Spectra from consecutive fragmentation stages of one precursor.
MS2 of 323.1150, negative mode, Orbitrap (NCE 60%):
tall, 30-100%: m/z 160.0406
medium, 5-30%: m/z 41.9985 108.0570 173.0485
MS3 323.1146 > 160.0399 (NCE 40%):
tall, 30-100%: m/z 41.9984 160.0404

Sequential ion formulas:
C17H15N4O3- -(C8H9N3O)-> C9H6NO2-
Precursor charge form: [M-H]-. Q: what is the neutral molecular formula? C17H16N4O3. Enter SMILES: C1(=O)c2ccc(C)cc2C(=O)N1C(C)C(=O)Nc1ccnc(C)n1.
